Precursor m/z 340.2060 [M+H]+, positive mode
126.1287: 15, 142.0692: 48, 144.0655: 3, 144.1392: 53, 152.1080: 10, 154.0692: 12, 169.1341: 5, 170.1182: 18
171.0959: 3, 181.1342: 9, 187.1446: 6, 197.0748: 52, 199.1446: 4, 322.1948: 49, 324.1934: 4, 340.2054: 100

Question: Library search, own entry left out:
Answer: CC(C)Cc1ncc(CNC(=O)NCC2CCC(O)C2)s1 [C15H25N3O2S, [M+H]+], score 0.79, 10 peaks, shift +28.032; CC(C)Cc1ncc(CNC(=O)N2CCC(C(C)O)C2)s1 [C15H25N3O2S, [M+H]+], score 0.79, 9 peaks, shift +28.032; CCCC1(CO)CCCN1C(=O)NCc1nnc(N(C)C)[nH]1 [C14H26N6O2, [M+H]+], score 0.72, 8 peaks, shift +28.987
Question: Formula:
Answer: C17H29N3O2S
Question: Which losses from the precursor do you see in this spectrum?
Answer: H2O (water) to 322.1948
Question: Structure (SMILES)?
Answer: CC(C)Cc1ncc(CNC(=O)N(C)CC2CCCCC2O)s1
Question: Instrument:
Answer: Bruker timsTOF Pro 2
Question: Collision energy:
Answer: 20 eV
Question: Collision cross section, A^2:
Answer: 189.0
